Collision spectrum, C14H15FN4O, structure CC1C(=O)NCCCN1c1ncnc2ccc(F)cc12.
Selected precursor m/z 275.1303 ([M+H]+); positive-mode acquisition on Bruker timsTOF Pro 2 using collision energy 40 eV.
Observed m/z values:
dominant (> 30 %): 164.0624 [C8H7FN3+], 176.0622 [C9H7FN3+], 190.0781 [C10H9FN3+], 231.1048 [C12H12FN4+]
intermediate (5–30 %): 147.0359 [C8H4FN2+], 163.0674, 202.0778 [C11H9FN3+], 204.0935 [C11H11FN3+]
